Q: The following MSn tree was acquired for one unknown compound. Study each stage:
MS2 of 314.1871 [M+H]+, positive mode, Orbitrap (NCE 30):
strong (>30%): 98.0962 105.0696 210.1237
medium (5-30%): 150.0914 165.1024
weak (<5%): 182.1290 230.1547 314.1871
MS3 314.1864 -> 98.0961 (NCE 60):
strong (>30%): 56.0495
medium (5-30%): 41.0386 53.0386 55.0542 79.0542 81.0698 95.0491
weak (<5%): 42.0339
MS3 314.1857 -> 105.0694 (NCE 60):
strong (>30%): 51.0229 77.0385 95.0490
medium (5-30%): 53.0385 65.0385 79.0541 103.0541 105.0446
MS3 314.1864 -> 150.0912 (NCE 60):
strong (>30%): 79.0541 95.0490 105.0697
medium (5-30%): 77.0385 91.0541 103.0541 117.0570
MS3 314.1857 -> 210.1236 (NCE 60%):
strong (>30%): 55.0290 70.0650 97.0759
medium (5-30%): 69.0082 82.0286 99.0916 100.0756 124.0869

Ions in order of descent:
C18H24N3O2+ -(C12H12N2O2)-> C6H12N+
C18H24N3O2+ -(C10H15N3O2)-> C8H9+
C18H24N3O2+ -(C9H12N2O)-> C9H12NO+
C18H24N3O2+ -(C8H8)-> C10H16N3O2+
{"formula": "C18H23N3O2", "smiles": "Cc1noc(C2(NC(=O)Cc3ccccc3C)CCCCC2)n1"}
